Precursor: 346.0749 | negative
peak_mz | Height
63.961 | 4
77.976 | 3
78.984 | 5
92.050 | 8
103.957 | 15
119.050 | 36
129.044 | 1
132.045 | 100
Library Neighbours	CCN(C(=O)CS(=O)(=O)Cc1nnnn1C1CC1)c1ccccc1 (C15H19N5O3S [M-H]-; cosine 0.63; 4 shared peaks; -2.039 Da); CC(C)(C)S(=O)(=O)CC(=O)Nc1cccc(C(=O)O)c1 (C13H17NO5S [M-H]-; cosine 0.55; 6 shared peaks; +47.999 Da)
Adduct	[M-H]-
Neutral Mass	347.0827
Formula	C17H17NO5S
Precursor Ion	C17H16NO5S-
Fragments	132.045 C8H6NO-; 119.050 C8H7O-; 103.957 C2O3S-
Smiles	O=C(CS(=O)(=O)Cc1cccc2c1OCCO2)Nc1ccccc1
Instrument	Bruker timsTOF Pro 2
Collision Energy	60 eV
Ccs	195.6
